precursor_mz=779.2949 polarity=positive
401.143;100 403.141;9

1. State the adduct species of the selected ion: [2M+Na]+
2. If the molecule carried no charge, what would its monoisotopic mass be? 378.1514
3. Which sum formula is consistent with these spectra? C21H22N4OS
4. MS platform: Bruker timsTOF Pro 2
5. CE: 40 eV
6. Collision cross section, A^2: 274.1
